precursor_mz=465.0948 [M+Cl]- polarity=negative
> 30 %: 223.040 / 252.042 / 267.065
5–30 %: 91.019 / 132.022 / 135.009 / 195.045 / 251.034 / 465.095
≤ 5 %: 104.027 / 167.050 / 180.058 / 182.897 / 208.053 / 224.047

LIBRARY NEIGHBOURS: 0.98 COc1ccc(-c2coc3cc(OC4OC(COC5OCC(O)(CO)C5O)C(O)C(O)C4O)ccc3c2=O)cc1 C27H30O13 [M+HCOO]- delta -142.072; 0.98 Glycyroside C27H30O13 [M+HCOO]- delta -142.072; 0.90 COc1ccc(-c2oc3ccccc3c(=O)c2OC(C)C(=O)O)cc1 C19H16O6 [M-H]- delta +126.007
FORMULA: C22H22O9
NP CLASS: Shikimates and Phenylpropanoids; Isoflavonoids; Isoflavones
GROUPS: alcohol, methoxy, glycoside, benzene ring
SMILES: COc1ccc(-c2coc3cc(OC4OC(CO)C(O)C(O)C4O)ccc3c2=O)cc1
NAME: Ononin
MAIN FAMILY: Fabaceae
INSTRUMENT: Orbitrap ID-X, MSn scans merged into one pseudo-MS2
COLLISION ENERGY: stepped or merged NCE 15/20/40/60
